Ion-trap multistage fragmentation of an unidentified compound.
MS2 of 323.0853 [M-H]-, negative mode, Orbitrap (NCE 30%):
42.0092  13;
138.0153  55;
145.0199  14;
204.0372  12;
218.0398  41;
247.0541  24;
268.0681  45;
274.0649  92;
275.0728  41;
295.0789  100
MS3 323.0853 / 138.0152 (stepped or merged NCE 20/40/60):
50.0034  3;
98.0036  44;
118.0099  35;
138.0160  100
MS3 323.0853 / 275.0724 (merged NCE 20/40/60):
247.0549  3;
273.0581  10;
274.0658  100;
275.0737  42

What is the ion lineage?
C16H9F2N6-, minus FHN2 gives C16H8FN4-
MolecularFormula:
C16H10F2N6
Connectivity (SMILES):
Fc1cc(F)cc(-c2[nH]ncc2-c2nnnn2-c2ccccc2)c1
Putative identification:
5-[5-(3,5-difluorophenyl)-1H-pyrazol-4-yl]-1-phenyl-1H-tetraazole
